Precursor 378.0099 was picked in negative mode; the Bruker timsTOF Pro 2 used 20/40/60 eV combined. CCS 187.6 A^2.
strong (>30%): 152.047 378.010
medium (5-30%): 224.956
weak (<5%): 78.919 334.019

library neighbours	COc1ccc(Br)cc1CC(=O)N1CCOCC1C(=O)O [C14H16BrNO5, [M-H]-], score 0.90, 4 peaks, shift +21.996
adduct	[M-H]-
neutral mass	379.0168
formula	C15H14BrN3O4
precursor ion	C15H13BrN3O4-
fragments	334.019 C14H13BrN3O2-; 224.956 C9H6BrO2-; 152.047 C6H6N3O2-
neutral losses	CO2 (carbon dioxide) to 334.019
smiles	O(C)c1ccc(C(=O)NC(CC(=O)O)c2ccc(Br)cc2)nn1
